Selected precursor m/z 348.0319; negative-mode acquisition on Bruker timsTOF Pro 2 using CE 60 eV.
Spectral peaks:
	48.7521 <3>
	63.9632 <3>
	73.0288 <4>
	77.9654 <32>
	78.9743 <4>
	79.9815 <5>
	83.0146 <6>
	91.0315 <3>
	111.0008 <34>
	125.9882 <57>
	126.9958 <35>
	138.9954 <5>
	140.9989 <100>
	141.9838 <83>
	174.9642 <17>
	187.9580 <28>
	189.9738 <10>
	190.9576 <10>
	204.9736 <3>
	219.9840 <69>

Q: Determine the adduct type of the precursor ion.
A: [M-H]-
Q: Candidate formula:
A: C13H16ClNO6S
Q: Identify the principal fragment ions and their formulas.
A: 219.9840 C7H7ClNO3S-; 126.9958 C6H4ClO-; 111.0008 C6H4Cl-
Q: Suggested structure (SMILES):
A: c1c(Cl)ccc(S(=O)(=O)N2CCOC(CC(=O)O)C2)c1OC
